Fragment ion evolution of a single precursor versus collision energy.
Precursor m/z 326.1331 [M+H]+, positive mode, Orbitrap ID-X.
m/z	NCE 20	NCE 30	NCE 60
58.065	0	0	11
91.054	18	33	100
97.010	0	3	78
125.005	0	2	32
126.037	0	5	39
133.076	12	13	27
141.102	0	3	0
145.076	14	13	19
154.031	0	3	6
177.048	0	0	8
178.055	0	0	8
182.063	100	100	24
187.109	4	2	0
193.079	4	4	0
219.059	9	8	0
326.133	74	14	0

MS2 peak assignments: 182.063 C9H12NOS+; 145.076 C9H9N2+; 126.037 C6H8NS+; 125.005 C6H5OS+; 97.010 C5H5S+; 58.065 C3H8N+. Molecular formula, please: C18H19N3OS. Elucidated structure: O=C(Cc1cccs1)NCCCn1ccnc1-c1ccccc1.
